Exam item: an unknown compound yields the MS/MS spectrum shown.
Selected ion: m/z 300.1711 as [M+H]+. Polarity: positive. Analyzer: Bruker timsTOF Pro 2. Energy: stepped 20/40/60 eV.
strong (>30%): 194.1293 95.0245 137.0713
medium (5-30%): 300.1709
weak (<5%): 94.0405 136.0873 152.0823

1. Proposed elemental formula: C17H21N3O2
2. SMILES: CC1CN(C(=O)c2ccn(C(C)C)n2)Cc2ccccc2O1
